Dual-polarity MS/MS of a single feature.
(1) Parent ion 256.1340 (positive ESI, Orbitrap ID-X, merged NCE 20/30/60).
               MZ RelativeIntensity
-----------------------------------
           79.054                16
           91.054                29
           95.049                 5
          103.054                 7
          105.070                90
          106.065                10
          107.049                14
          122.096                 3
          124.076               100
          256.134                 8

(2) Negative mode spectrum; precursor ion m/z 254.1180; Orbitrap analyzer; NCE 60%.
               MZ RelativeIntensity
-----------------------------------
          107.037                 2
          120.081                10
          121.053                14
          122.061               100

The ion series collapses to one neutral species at 255.1267 from 256.1340 as [M+H]+; 255.1253 from 254.1180 as [M-H]-.
Question: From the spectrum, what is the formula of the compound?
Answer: C16H17NO2
Question: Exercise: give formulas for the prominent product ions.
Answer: from the [M-H]- precursor, 122.061 C7H8NO-; 121.053 C7H7NO-; 120.081 C8H10N-
Question: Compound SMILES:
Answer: C(Cc1ccccc1)C(=O)Nc1cc(C)ccc1O
